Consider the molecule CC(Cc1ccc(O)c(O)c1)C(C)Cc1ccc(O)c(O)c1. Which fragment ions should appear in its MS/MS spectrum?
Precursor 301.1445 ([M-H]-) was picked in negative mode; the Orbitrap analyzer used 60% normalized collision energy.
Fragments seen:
over 30%: [122.037 [C7H6O2-]]
5 to 30%: [108.021 [C6H4O2-], 109.029 [C6H5O2-], 123.045 [C7H7O2-], 135.045 [C8H7O2-]]
up to 5%: [149.060 [C9H9O2-]]
